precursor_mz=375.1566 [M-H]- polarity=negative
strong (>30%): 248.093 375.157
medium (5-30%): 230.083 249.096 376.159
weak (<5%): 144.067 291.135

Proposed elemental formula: C19H24N2O6. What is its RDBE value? 9. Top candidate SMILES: COc1ccc(CN2CC(C(=O)N3CCOC(CC(=O)O)C3)CC2=O)cc1. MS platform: Bruker timsTOF Pro 2. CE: 20 eV. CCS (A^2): 186.1.
